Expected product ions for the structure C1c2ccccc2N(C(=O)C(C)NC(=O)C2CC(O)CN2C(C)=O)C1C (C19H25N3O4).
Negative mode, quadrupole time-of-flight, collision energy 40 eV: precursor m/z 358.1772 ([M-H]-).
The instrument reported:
96.046 3 C5H6NO-
100.041 4 C4H6NO2-
109.017 3 C5H3NO2-
116.050 33 C8H6N-
124.040 72 C6H6NO2-
130.066 19 C9H8N-
132.082 100 C9H10N-
139.087 3 C7H11N2O-
163.088 2 C9H11N2O-
183.078 19 C8H11N2O3-
203.119 5 C12H15N2O-
316.167 4 C17H22N3O3-
